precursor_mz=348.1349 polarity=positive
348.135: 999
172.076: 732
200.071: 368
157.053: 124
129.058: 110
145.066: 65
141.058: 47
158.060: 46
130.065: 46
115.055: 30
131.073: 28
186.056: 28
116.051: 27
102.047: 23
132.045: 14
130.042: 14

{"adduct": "[M+H]+", "formula": "C20H17N3O3", "fragments": "200.071 C12H10NO2+, 172.076 C11H10NO+, 157.053 C10H7NO+, 141.058 C10H7N+, 129.058 C9H7N+", "smiles": "COc1ccc2cc(C(=O)Nc3ccc4c(c3)C(=O)NC4)c(C)nc2c1", "instrument": "Bruker timsTOF Pro 2", "collision_energy": "20/40/60 eV combined", "ccs": "184.3"}
